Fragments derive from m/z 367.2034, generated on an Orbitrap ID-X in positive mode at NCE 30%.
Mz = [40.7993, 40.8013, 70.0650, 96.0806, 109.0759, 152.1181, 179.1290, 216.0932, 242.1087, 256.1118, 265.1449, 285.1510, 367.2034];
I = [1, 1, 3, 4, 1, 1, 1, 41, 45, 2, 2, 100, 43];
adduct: [M+H]+
neutral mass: 366.1968
formula: C20H23FN6
smiles: Cc1cnn(CCN2CCN(c3ncnc(-c4ccccc4)c3F)CC2)c1
